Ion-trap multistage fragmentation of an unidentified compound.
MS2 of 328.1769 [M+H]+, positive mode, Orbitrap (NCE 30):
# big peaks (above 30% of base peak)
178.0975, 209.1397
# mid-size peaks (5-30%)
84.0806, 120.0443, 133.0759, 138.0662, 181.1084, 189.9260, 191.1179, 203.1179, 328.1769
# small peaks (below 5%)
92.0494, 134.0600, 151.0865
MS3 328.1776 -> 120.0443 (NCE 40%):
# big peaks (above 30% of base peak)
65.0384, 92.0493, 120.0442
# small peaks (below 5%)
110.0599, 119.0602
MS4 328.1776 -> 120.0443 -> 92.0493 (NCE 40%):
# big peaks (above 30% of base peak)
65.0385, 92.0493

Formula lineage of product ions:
C17H22N5O2+ -(C10H16N4O)-> C7H6NO+ -(CO)-> C6H6N+
1. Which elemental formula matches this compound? C17H21N5O2
2. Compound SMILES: COc1nccnc1N1CCC(N(C)C(=O)Cc2cccnc2)C1
